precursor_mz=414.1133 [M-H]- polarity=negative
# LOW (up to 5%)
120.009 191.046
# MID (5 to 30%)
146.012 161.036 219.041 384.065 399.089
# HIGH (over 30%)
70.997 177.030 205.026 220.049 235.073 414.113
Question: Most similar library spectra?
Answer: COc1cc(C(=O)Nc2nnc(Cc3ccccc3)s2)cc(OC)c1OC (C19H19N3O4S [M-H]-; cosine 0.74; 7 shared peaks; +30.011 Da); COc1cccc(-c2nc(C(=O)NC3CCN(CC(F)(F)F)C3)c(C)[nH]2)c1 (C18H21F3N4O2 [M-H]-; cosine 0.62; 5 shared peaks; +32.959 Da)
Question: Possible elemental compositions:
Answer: C20H21N3O5S (+0.9 ppm), C22H18N5O2P (+1.8 ppm), C21H22NO6P (+5.1 ppm), C14H21ClF3N5O4 (-6.8 ppm), C19H20F3NO6 (-8.9 ppm); 184 CHNOPSFCl formulas within 10 ppm
Question: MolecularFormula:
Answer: C20H21N3O5S
Question: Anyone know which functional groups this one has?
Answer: amide, methoxy, benzene ring, furan, thiazole
Question: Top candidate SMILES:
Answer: CNC(=O)c1cc(OC)c(OC)cc1NC(=O)c1sc(-c2ccc(C)o2)nc1C
Question: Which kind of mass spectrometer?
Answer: Bruker timsTOF Pro 2
Question: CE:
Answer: 20/40/60 eV combined
Question: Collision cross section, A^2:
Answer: 207.6
